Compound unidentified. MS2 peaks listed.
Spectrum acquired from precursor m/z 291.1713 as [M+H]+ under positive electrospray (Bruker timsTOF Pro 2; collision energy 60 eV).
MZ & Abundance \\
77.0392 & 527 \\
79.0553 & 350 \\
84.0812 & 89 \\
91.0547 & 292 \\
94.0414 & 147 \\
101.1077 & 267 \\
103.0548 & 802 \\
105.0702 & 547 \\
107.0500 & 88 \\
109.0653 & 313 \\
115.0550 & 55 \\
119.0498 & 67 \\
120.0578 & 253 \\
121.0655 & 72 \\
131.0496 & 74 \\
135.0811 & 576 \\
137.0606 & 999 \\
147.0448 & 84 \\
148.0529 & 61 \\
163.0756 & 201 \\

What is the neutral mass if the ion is [M+H]+? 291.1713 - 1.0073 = 290.1640 Da.
Accurate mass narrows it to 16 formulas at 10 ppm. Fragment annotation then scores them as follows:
C16H22N2O3 +3.4 ppm, 100%
C10H23N6O2P +6.9 ppm, 82%
C9H19FN8O2 +8.7 ppm, 82%
Looks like C16H22N2O3 is the answer: fragments fit, +3.4 ppm, RDBE 7.
Assign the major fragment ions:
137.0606 C8H9O2+, loss of C8H14N2O
135.0811 C9H11O+, loss of C7H12N2O2
109.0653 C7H9O+, loss of C9H14N2O2
105.0702 C8H9+, loss of C8H14N2O3
103.0548 C8H7+, loss of C8H16N2O3
101.1077 C5H13N2+, loss of C11H10O3
91.0547 C7H7+, loss of C9H16N2O3; benzyl/tropylium
79.0553 C6H7+, loss of C10H16N2O3
77.0392 C6H5+, loss of C10H18N2O3; phenyl
Formula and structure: C16H22N2O3; COc1ccc2c(c1)OCC(C(=O)N1CCNCC1C)C2
